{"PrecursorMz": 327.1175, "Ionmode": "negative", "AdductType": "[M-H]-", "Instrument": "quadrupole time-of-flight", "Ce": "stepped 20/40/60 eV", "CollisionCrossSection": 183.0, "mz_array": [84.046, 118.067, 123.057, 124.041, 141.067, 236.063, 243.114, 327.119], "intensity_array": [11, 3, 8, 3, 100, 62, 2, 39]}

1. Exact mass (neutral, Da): 328.1245
2. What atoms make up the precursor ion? C18H19N2O2S-
3. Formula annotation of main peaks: 236.063 C11H12N2O2S-; 141.067 C6H9N2O2-; 123.057 C6H7N2O-; 84.046 C4H6NO-
4. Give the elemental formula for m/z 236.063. C11H12N2O2S-
5. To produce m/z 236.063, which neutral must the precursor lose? C7H7
6. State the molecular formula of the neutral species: C18H20N2O2S
7. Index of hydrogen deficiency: 10
8. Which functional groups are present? amide, benzene ring, thiophene
9. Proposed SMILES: O=C(CNC(=O)C1CC1)NC(Cc1ccccc1)c1cccs1
